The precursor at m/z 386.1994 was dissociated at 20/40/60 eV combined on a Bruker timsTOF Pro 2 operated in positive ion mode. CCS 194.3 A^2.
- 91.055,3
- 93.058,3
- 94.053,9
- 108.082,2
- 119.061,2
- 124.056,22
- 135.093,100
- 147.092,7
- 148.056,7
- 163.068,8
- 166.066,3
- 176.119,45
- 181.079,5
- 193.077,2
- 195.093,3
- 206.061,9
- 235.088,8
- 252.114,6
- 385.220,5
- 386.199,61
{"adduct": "[M+H]+", "formula": "C20H24FN5O2", "fragments": "235.088 C12H12FN2O2+, 206.061 C11H9FNO2+, 163.068 C9H8FN2+, 148.056 C9H7FN+, 124.056 C7H7FN+", "smiles": "NC(=O)CCN(C(=O)CN1CCc2c(ncn2C2CC2)C1)c1ccc(F)cc1"}
